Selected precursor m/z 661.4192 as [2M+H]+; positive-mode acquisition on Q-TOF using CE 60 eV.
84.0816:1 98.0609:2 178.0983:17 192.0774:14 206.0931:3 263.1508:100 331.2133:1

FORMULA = C18H26N4O2
SMILES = C1(C(C)N(C(=O)Cn2cc(C(=O)N3CCCC3)cn2)C2CC2)CC1
